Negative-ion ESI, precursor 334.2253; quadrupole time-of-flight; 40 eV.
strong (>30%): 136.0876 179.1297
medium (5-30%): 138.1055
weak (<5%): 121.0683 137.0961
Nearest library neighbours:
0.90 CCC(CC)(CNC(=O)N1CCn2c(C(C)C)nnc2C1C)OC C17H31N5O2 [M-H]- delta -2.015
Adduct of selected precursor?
[M-H]-
Give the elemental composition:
C17H29N5O2
Product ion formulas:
179.1297 C9H15N4-, 138.1055 C7H12N3-, 136.0876 C7H10N3-
Putative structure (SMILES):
C1(C)c2nnc(C(C)C)n2CCN1C(=O)NCC1CC(C)(C)CO1
